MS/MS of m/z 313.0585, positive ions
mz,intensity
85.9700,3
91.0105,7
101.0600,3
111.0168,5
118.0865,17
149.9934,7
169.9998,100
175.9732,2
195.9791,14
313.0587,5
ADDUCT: [M+H]+
NEUTRAL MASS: 312.0504
CANDIDATE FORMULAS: C9H11F3N4O3S (+2.7 ppm), C11H17FO5S2 (+3.5 ppm), C8H13ClF4N2O4 (+3.9 ppm), C17H10F2N2S (-6.6 ppm), C15H9FN4OS (+10.0 ppm); 81 CHNOPSFCl formulas within 10 ppm
FORMULA: C9H11F3N4O3S
FRAGMENTS: 195.9791 C4HF3N3OS+; 118.0865 C5H12NO2+
GROUPS: alcohol, urea, trifluoromethyl
SMILES: O=C(Nc1nnc(C(F)(F)F)s1)NC1(CO)CCOC1
INSTRUMENT: Bruker timsTOF Pro 2
COLLISION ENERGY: 20/40/60 eV combined
CCS: 161.6
